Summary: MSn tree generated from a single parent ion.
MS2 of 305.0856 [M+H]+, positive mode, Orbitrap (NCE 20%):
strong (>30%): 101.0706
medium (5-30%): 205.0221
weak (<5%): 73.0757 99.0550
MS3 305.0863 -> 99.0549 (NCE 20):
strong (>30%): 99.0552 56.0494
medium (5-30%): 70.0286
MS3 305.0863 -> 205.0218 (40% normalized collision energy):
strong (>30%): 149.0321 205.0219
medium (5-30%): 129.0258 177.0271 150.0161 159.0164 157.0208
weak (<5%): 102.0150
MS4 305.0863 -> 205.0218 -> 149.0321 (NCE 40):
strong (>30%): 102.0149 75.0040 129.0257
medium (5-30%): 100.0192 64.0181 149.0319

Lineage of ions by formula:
C11H12F3N4O3+ -(C7H5F3N2O2)-> C4H7N2O+
C11H12F3N4O3+ -(C4H8N2O)-> C7H4F3N2O2+ -(C2O2)-> C5H4F3N2+
- What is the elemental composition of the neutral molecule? C11H11F3N4O3
- What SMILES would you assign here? O=C1CN(C(=O)Nc2cc(C(F)(F)F)c[nH]c2=O)CCN1
